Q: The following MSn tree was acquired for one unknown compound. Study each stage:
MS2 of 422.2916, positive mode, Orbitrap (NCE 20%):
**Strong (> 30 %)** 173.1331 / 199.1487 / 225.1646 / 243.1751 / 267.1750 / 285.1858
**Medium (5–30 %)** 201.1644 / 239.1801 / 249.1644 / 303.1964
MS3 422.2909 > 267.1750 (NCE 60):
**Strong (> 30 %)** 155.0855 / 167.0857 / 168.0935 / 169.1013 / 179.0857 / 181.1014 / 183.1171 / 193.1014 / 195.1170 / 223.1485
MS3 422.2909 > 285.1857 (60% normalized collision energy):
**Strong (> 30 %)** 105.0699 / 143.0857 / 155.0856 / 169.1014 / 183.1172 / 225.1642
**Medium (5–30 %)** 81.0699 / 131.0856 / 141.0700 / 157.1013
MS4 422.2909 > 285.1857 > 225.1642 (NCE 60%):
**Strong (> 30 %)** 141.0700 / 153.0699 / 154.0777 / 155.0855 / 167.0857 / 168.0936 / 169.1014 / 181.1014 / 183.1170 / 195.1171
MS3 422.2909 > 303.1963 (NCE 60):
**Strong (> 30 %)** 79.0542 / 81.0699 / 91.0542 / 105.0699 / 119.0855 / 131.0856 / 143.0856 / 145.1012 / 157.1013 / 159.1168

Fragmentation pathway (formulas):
C24H40NO5+ -(C5H17NO4)-> C19H23O+
C24H40NO5+ -(C5H15NO3)-> C19H25O2+ -(C2H4O2)-> C17H21+
C24H40NO5+ -(C5H13NO2)-> C19H27O3+
adduct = [M+NH4]+
formula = C24H36O5
class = Delta valerolactones
np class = Polyketides; Cyclic polyketides
smiles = CCC(C)C(=O)OC1CC(C)C=C2C=CC(C)C(CCC3CC(O)CC(=O)O3)C21
name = lovastatin
